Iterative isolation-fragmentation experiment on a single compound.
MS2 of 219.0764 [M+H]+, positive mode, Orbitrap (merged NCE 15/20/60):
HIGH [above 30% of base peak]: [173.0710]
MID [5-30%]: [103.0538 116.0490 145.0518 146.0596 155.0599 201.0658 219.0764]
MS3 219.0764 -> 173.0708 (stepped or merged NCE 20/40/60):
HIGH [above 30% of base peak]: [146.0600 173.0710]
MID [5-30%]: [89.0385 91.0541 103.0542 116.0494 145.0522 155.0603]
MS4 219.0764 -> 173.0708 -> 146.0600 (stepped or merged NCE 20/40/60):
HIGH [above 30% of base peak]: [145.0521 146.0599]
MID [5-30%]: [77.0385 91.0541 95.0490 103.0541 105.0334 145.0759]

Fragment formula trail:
C11H11N2O3+ -(CH2O2)-> C10H9N2O+ -(CHN)-> C9H8NO+
- Determine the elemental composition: C11H10N2O3
- Assigned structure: Cc1nn(CC(=O)O)c(=O)c2ccccc12
